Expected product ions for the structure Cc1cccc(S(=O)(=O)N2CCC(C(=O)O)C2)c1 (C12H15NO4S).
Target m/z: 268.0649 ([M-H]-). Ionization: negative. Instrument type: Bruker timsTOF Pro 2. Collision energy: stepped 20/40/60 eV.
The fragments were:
m/z (Th) = 91.054,106.065,155.017,170.028,224.075,268.065
abundance = 3,5,41,19,100,11
Ion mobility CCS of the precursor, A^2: 218.8
